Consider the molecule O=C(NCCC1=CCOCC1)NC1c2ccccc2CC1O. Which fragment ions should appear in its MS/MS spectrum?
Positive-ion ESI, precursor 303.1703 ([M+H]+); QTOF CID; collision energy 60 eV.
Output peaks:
M/Z height Ion
77.0389 494 C6H5+
79.0545 368 C6H7+
91.0543 333 C7H7+
93.0708 36 C7H9+
103.0547 369 C8H7+
105.0702 999 C8H9+
115.0541 299 C9H7+
133.0650 507 C9H9O+
CCS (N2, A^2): 235.0
